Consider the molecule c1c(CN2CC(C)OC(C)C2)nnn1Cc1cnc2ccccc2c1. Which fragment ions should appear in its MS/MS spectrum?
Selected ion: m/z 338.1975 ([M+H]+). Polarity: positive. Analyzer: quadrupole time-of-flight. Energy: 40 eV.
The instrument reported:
142.0659(1.00),195.0924(0.17),115.0551(0.16),
128.1079(0.14),194.0847(0.09),168.0802(0.06),
167.0739(0.05),83.0614(0.03),116.0542(0.02),
82.0537(0.02),155.0624(0.02)
Collision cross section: 191.6
